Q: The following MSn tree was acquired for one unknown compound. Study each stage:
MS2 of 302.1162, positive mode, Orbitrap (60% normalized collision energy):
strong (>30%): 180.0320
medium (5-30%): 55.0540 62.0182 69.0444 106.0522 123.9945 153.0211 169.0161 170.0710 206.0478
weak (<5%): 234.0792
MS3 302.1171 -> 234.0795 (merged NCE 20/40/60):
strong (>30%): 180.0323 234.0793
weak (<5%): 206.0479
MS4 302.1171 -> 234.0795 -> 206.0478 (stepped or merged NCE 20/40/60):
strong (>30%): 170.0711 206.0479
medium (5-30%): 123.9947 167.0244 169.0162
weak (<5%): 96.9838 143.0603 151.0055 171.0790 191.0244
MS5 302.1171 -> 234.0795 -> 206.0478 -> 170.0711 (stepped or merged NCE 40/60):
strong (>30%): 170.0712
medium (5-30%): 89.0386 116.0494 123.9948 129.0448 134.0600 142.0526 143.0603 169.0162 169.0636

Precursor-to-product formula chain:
C15H17ClN5+ -(C3H4N2)-> C12H13ClN3+ -(C2H4)-> C10H9ClN3+ -(ClH)-> C10H8N3+
{"adduct": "[M+H]+", "formula": "C15H16ClN5", "smiles": "Cc1nc(N2CCC(n3ccnc3)CC2)c(Cl)cc1C#N"}
